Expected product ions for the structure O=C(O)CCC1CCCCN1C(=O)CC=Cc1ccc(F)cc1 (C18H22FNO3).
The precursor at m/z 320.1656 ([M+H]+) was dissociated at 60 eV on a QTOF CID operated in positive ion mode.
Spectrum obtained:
Mid (5–30 %) at m/z 84.0454 [C4H6NO+], 138.0919 [C8H12NO+], 145.0451 [C10H6F+].
High (> 30 %) at m/z 109.0457 [C7H6F+], 115.0552, 133.0455 [C9H6F+], 135.0611 [C9H8F+], 140.1081 [C8H14NO+].
